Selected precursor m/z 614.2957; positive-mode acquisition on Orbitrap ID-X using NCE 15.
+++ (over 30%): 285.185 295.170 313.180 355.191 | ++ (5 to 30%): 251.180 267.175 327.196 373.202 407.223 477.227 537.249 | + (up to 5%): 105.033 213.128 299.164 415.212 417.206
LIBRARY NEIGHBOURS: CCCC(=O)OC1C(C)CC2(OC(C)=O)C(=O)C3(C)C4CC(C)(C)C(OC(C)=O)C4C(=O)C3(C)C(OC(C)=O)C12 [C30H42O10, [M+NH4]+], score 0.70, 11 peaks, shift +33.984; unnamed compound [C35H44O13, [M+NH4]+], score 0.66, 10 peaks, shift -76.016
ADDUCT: [M+NH4]+
FORMULA: C33H40O10
FRAGMENTS: 537.249 C31H37O8+; 477.227 C29H33O6+; 373.202 C22H29O5+; 355.191 C22H27O4+; 105.033 C7H5O+
CLASS: Diterpenoids
SMILES: CC(=O)OC1C(C)=CC(=O)C(OC(C)=O)C(C)(C)C=CC(C)C(=O)C2(OC(C)=O)CC(C)C(OC(=O)c3ccccc3)C12
